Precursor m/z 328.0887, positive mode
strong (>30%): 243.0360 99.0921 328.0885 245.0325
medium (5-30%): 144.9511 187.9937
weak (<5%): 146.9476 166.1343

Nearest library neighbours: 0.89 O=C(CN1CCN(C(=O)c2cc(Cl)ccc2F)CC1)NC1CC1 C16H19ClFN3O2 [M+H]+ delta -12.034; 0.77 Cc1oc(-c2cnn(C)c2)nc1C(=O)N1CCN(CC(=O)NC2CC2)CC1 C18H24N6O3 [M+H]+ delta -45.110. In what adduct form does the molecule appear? [M+H]+. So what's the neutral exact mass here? 327.0808. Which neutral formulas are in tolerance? C8H17ClF3N3O5 (+1.7 ppm), C14H18ClN3O2S (+1.8 ppm), C13H18N3O3PS (+2.4 ppm), C11H16ClF6NO (-3.2 ppm); 71 CHNOPSFCl formulas within 10 ppm. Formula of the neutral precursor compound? C14H18ClN3O2S. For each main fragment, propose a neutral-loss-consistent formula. 243.0360 C10H12ClN2OS+, 144.9511 C5H2ClOS+, 99.0921 C5H11N2+. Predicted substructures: amide; tertiary amine; piperazine; thiophene; aryl chloride. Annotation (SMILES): O=C(CN1CCN(C(=O)c2ccc(Cl)s2)CC1)NC1CC1. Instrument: Bruker timsTOF Pro 2. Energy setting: 20 eV. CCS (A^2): 182.3.
